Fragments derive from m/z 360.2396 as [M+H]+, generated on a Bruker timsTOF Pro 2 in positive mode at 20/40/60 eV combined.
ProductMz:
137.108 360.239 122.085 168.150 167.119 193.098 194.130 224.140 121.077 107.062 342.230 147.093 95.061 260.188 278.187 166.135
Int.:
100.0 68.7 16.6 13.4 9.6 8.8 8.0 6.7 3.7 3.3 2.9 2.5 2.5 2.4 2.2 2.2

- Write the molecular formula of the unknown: C19H29N5O2
- DBE: 8
- Annotated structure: CN(Cc1cc(C(C)(C)C)[nH]n1)C(=O)C1CCCOC1c1ccnn1C
